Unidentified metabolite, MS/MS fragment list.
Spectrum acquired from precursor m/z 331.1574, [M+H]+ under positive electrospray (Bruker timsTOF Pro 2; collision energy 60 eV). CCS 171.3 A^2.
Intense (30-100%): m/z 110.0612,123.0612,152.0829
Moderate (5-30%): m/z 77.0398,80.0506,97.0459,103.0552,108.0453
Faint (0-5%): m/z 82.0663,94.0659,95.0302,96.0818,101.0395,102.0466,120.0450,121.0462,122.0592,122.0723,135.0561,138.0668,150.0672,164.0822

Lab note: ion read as [M+H]+, so M = 331.1574 - 1.0073 = 330.1501 Da.
Elemental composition C17H19FN4O2 (+2.8 ppm, RDBE 10), picked from 50 formulas within 10 ppm.
Peak-by-peak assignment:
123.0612 C8H8F+, loss of C9H12N4O2
97.0459 C6H6F+, loss of C11H14N4O2
82.0663 C5H8N+, loss of C12H12FN3O2
Structural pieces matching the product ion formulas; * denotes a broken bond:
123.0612 *Cc1cc(C)ccc1F
97.0459 *c1ccc(F)c(*)c1
The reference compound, Cc1ccc(F)c(CC(=O)N2CCC(c3cc(O)nc(N)n3)C2)c1, has the formula C17H19FN4O2.
